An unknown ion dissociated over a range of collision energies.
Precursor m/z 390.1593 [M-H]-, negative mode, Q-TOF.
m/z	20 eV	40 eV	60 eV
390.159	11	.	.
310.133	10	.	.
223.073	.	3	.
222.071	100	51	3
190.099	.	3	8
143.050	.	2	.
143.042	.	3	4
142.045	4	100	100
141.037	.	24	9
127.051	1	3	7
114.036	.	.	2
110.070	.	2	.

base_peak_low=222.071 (C10H12N3OS-); base_peak_high=142.045 (C5H8N3S-)
Product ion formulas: 222.071 C10H12N3OS-; 142.045 C5H8N3S-; 141.037 C7H9OS-
Top-ranked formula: C18H25N5O3S
Propose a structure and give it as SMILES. CC(C)c1nnc(SCCCN2C(=O)NC(C)(C)C2=O)n1Cc1ccco1
